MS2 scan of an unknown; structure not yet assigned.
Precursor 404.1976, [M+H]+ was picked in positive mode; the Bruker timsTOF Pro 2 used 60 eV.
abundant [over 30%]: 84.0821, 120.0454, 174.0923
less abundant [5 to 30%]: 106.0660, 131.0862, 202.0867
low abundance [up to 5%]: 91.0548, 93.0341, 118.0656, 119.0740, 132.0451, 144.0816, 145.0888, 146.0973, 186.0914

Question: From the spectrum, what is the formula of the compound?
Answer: C24H25N3O3
Question: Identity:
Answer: 1-(4-{2-[2-(1,3-benzoxazol-2-yl)piperidin-1-yl]-2-oxoethyl}phenyl)pyrrolidin-2-one
Question: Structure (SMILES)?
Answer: O=C1CCCN1c1ccc(CC(=O)N2CCCCC2c2nc3ccccc3o2)cc1
